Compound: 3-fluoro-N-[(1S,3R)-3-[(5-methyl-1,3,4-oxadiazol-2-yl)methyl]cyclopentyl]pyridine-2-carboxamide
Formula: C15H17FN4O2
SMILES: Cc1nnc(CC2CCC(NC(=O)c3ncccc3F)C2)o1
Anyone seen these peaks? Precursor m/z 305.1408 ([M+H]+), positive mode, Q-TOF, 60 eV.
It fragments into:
> 30 %: 96.025. 5–30 %: 67.055; 76.019; 81.071; 99.056; 124.020. ≤ 5 %: 75.011; 77.039; 79.055; 114.035.
